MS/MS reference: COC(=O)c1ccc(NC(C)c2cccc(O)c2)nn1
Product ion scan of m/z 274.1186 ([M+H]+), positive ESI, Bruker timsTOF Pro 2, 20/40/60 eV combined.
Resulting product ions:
peak_mz;RA;label
121.0652;1.00;C8H9O+
154.0615;0.76;C6H8N3O2+
77.0393;0.44;C6H5+
122.0353;0.43;C5H4N3O+
103.0547;0.31;C8H7+
242.0928;0.28;C13H12N3O2+
91.0549;0.24;C7H7+
94.0407;0.19;C4H4N3+
93.0705;0.15;C7H9+
274.1195;0.13;C14H16N3O3+
67.0298;0.06;
260.1036;0.03;C13H14N3O3+
